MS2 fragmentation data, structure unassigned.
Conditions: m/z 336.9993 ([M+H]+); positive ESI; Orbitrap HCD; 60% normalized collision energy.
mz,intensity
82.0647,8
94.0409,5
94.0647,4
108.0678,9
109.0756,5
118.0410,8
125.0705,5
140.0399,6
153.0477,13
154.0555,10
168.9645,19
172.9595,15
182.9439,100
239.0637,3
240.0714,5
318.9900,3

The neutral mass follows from [M+H]+ as 336.9993 - 1.0073 = 335.9920 Da.
Elemental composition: C14H13BrN2OS, -3.5 ppm, RDBE 9.
Major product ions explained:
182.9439 C7H4BrO+, loss of C7H10N2S
168.9645 C7H6Br+, loss of C7H8N2OS
154.0555 C7H10N2S+, loss of C7H4BrO
153.0477 C7H9N2S+, loss of C7H5BrO
108.0678 C6H8N2+, loss of C8H6BrOS
Substructures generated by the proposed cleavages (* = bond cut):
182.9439 *C(=O)c1ccc(Br)cc1
154.0555 *CSc1nc(C)cc(C)n1
153.0477 *CSc1nc(C)cc(C)n1
108.0678 *c1nc(C)cc(C)n1
The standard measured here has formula C14H13BrN2OS and structure Cc1cc(C)nc(SCC(=O)c2ccc(Br)cc2)n1.
